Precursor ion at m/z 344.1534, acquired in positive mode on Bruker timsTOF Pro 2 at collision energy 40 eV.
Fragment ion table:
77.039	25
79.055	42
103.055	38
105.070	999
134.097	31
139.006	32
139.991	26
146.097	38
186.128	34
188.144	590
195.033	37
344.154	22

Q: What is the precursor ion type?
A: [M+H]+
Q: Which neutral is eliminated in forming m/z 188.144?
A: C6H5ClN2O
Q: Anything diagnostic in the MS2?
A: 77.039 = phenyl
Q: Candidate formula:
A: C19H22ClN3O
Q: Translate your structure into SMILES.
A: O=C(NC1CCN(CCc2ccccc2)CC1)c1cc(Cl)ccn1
Q: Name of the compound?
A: 4-chloro-N-[1-(2-phenylethyl)piperidin-4-yl]pyridine-2-carboxamide
